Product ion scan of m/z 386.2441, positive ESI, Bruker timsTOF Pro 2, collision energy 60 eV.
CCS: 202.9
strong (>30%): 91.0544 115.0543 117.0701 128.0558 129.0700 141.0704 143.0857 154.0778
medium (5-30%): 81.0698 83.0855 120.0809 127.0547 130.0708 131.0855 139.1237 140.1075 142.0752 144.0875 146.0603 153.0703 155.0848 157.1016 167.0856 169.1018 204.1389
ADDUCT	[M+H]+
NEUTRAL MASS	385.2365
FORMULA	C22H31N3O3
DIAGNOSTIC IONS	91.0544 = benzyl/tropylium
SMILES	C(=O)(NC1CCC(C(=O)NC)CC1)N1CC(c2ccccc2)C2COCCC21
